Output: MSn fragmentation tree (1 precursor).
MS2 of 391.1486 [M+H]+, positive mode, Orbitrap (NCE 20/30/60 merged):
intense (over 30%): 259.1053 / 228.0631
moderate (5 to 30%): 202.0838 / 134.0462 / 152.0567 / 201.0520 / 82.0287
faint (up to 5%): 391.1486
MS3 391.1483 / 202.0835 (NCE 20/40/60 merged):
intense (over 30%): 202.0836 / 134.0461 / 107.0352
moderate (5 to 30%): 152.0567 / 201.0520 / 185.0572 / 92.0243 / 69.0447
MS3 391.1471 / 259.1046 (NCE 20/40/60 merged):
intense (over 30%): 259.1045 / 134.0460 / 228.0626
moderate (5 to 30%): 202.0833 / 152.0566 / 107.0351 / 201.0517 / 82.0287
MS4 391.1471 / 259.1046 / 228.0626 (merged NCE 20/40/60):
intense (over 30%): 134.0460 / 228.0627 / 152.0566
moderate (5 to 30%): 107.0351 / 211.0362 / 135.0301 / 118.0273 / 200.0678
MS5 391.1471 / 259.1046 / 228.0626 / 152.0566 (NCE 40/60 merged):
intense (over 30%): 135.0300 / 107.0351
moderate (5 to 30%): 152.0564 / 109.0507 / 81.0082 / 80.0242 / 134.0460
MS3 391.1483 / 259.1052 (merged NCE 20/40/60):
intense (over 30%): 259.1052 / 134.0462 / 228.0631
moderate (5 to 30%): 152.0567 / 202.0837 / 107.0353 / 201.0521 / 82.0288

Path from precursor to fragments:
C15H19N8O5+, minus C7H11NO5 gives C8H8N7+
C15H19N8O5+, minus C5H8O4 gives C10H11N8O+, minus CH5N gives C9H6N7O+
{"formula": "C15H18N8O5", "smiles": "C1(CO)OC(n2cnc3c(N)nc(-n4cc(C(=O)NC)cn4)nc32)C(O)C1O", "name": "Regadenoson"}
